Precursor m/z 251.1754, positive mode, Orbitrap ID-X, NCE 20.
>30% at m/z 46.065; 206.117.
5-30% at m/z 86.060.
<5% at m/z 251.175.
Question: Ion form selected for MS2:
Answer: [M+H]+
Question: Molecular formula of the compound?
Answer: C14H22N2O2
Question: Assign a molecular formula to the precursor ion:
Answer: C14H23N2O2+
Question: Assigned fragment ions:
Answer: 206.117 C12H16NO2+, 86.060 C4H8NO+, 46.065 C2H8N+
Question: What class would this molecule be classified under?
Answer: Phenoxy compounds
Question: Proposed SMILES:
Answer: CCN(C)C(=O)Oc1cccc(C(C)N(C)C)c1
Question: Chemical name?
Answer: rivastigmine
